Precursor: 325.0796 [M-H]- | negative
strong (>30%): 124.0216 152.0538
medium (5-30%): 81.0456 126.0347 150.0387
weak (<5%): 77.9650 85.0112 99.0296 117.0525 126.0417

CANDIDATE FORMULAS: C13H18N4O2S2 (-0.7 ppm), C7H17F3N4O5S (-0.9 ppm), C8H19ClN8S2 (+1.9 ppm), C12H17ClF2N2O4 (+7.3 ppm); 82 CHNOPSFCl formulas within 10 ppm
FORMULA: C13H18N4O2S2
FRAGMENTS: 152.0538 C8H10NS-, 150.0387 C8H8NS-, 124.0216 C6H6NS-, 81.0456 C4H5N2-, 77.9650 NO2S-
NAME: 1-methyl-N-[2-(4,5,6,7-tetrahydro-1,3-benzothiazol-2-yl)ethyl]-1H-pyrazole-4-sulfonamide
SMILES: Cn1cc(S(=O)(=O)NCCc2nc3c(s2)CCCC3)cn1
INSTRUMENT: Bruker timsTOF Pro 2
COLLISION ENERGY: 60 eV
CCS: 181.2
